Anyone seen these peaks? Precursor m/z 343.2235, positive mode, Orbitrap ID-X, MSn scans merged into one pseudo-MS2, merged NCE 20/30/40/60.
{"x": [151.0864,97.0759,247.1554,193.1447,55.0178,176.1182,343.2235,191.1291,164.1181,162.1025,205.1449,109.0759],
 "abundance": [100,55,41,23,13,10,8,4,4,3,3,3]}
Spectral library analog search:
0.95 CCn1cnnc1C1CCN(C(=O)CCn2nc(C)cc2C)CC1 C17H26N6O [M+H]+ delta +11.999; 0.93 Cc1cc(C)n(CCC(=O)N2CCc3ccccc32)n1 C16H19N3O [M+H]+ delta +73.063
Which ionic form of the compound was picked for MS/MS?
[M+H]+
Exact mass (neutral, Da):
342.2168
Which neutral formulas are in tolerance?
C18H34N2S2 (-0.3 ppm), C23H28F2 (+0.9 ppm), C14H31FN2O6 (-1.1 ppm), C18H26N6O (-1.7 ppm), C10H28ClFN10 (-2.6 ppm); 12 CHNOPSFCl formulas within 5 ppm
Elemental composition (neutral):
C18H26N6O
Please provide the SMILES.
Cc1cc(C)n(CCC(=O)N2CCCC(c3n[nH]c(C4CC4)n3)C2)n1
Name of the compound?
1-[3-(5-CYCLOPROPYL-4H-1,2,4-TRIAZOL-3-YL)PIPERIDIN-1-YL]-3-(3,5-DIMETHYL-1H-PYRAZOL-1-YL)PROPAN-1-ONE
